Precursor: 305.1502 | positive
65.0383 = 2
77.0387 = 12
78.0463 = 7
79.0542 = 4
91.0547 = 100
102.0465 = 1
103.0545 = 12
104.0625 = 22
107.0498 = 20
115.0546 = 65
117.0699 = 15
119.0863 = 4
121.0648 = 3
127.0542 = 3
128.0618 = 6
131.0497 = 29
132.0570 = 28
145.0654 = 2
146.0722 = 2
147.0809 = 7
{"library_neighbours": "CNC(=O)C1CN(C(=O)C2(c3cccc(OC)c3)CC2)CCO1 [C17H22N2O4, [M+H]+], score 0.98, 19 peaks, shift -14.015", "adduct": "[M+H]+", "candidate_formulas": "C16H20N2O4 (+2.0 ppm), C11H21ClN6O2 (+4.8 ppm), C7H19F3N8S (+7.8 ppm); 29 CHNOPSFCl formulas within 10 ppm", "formula": "C16H20N2O4", "diagnostic_ions": "77.0387 = phenyl", "groups": "amide, methoxy, benzene ring, morpholine", "smiles": "COc1cccc(C2(C(=O)N3CCOC(C(N)=O)C3)CC2)c1", "name": "4-[1-(3-methoxyphenyl)cyclopropanecarbonyl]morpholine-2-carboxamide", "instrument": "Bruker timsTOF Pro 2", "collision_energy": "60 eV", "ccs": "168.4"}
